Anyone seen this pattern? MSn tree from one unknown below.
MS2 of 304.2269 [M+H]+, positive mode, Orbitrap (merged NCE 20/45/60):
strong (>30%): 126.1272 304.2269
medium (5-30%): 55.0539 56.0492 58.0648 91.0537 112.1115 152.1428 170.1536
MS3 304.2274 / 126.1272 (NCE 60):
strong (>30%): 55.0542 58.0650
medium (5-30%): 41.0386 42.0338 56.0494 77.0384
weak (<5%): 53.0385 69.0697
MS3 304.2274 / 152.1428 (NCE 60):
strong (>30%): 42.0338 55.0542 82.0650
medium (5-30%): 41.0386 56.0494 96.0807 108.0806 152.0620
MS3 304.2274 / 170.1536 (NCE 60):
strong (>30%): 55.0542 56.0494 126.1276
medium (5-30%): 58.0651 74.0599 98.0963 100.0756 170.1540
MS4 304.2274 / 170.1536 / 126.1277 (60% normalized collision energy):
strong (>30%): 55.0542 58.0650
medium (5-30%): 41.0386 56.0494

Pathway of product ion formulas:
C19H30NO2+, minus C11H14O2 gives C8H16N+
C19H30NO2+, minus C9H12O2 gives C10H18N+
C19H30NO2+, minus C9H10O gives C10H20NO+, minus C2H4O gives C8H16N+
- MolecularFormula: C19H29NO2
- Annotated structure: C=CCc1ccccc1OCC(O)CN1C(C)CCCC1C
